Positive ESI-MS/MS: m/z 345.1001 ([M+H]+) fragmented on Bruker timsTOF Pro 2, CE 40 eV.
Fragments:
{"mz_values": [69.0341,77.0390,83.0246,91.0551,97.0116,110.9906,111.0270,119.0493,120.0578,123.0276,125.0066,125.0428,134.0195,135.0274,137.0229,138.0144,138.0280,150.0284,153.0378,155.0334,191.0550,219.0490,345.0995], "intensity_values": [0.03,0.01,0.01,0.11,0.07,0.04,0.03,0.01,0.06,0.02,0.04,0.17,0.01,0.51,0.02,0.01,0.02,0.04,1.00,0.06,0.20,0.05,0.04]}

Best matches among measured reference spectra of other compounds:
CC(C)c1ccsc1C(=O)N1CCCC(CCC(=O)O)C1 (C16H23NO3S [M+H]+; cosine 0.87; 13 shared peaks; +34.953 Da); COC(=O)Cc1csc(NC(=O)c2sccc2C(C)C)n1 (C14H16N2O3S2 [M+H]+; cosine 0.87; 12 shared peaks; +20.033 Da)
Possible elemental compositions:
C13H20ClF3N2OS (-2.5 ppm), C14H15F3N4OS (+2.8 ppm), C13H13N8O2P (+8.5 ppm), C16H18F2O4S (+10.0 ppm); 93 CHNOPSFCl formulas within 10 ppm
Composition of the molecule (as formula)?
C14H15F3N4OS
What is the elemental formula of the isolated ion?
C14H16F3N4OS+
Enter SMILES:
c1csc(C(=O)N2CCn3c(nnc3C(F)(F)F)C2)c1C(C)C
Identify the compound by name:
7-[3-(propan-2-yl)thiophene-2-carbonyl]-3-(trifluoromethyl)-5H,6H,7H,8H-[1,2,4]triazolo[4,3-a]pyrazine
